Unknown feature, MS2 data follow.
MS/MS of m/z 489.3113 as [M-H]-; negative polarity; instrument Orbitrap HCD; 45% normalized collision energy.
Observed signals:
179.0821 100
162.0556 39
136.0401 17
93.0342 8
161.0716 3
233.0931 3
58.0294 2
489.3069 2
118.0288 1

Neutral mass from [M-H]-: 489.3113 + 1.0073 = 490.3186 Da.
Neutral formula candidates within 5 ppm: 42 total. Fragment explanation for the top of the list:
C25H43N6O2P +0.1 ppm, 98%
C31H42N2O3 -2.0 ppm, 99%
C22H44FN6O3P -2.2 ppm, 100%
C28H43FN2O4 -4.3 ppm, 99%
Tied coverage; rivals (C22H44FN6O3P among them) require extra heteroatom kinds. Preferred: C31H42N2O3, -2.0 ppm, RDBE 12.
Identify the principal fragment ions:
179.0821 C9H11N2O2-, loss of C22H30O
162.0556 C9H8NO2-, loss of C22H33NO
161.0716 C9H9N2O-, loss of C22H32O2
136.0401 C7H6NO2-, loss of C24H35NO
93.0342 C6H5O-, loss of C25H36N2O2
Class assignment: Benzenoids > Benzene and substituted derivatives > Benzoic acids and derivatives
We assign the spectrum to Edasalonexent, formula C31H42N2O3, SMILES CCC=CCC=CCC=CCC=CCC=CCC=CCCC(=O)NCCNC(=O)c1ccccc1O.
